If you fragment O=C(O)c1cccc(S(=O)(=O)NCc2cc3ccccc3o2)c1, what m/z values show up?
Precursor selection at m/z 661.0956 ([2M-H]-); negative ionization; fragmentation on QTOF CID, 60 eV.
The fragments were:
30-100%	210.0239 [C9H8NO3S-] 286.0546 [C15H12NO3S-]
5-30%	117.0342 [C8H5O-] 156.0116 [C6H6NO2S-] 211.0230
0-5%	64.9700 [HO2S-] 140.9997
Ion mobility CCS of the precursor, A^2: 235.0
